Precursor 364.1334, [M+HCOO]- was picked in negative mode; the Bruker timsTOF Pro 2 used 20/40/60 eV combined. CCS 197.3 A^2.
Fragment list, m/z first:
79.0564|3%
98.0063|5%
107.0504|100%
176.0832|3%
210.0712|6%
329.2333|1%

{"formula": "C16H21N3O2S", "fragments": "210.0712 C9H12N3OS-, 107.0504 C7H7O-, 98.0063 C4H4NS-, 79.0564 C6H7-", "smiles": "Cc1ccc(OCC(C)NC(=O)NCc2nc(C)cs2)cc1"}
